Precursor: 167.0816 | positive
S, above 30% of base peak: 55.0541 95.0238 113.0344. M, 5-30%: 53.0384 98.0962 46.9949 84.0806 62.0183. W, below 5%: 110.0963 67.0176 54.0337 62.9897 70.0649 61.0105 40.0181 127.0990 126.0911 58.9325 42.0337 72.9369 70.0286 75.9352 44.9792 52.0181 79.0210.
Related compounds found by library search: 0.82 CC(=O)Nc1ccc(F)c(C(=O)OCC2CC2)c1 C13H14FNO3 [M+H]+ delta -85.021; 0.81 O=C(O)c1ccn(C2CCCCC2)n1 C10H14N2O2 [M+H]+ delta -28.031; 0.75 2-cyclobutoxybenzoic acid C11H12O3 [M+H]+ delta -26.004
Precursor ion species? [M+H]+
Formulas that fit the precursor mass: C8H10N2O2 (+0.6 ppm)
Chemical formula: C8H10N2O2
Assign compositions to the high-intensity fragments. 113.0344 C4H5N2O2+, 95.0238 C4H3N2O+, 55.0541 C4H7+
Structure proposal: O=C(O)c1ccnn1CC1CC1
Which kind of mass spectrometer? Orbitrap ID-X
Collision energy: NCE 60
